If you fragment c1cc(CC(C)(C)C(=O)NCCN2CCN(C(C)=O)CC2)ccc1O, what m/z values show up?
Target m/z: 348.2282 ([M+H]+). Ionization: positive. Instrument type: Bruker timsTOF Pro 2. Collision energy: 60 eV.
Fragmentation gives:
ms2 <- data.frame(mass_to_charge = c(77.039, 79.054, 98.061, 107.050, 112.076, 113.084, 114.092, 121.066),
  h = c(9, 3, 12, 100, 8, 6, 8, 3),
  label = c("C6H5+", "C6H7+", "C5H8NO+", "C7H7O+", "C6H10NO+", "C6H11NO+", "C6H12NO+", NA))
Ion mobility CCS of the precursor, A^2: 186.2
